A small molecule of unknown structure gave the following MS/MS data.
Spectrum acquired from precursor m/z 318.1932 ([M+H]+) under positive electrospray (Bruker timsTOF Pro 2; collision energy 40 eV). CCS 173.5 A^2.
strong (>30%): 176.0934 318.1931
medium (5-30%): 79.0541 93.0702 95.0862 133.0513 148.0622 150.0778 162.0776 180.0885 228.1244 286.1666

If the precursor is [M+H]+, then M = 318.1932 - 1.0073 = 317.1859 Da.
Neutral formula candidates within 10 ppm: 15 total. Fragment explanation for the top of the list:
C16H23N5O2 +2.4 ppm, 94%
C11H24ClN9 +5.1 ppm, 24%
C11H21F2N9 -9.1 ppm, 32%
Peak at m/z 286.1666: consistent with C15H20N5O+ from C16H23N5O2, impossible for C11H21F2N9.
C16H23N5O2 explains the most fragment signal, so it is taken as the formula (+2.4 ppm, 8 rings plus double bonds).
Top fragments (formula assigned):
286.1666 C15H20N5O+, loss of methanol (CH4O)
228.1244 C12H14N5+, loss of C4H10O2
180.0885 C7H10N5O+, loss of C9H14O
176.0934 C8H10N5+, loss of C8H14O2
162.0776 C7H8N5+, loss of C9H16O2
148.0622 C6H6N5+, loss of C10H18O2
133.0513 C6H5N4+, loss of C10H19NO2
95.0862 C7H11+, loss of C9H13N5O2
93.0702 C7H9+, loss of C9H15N5O2
ID: c1(COC)cc(N2CCCC3(CCCOC3)C2)n2ncnc2n1  FORMULA: C16H23N5O2
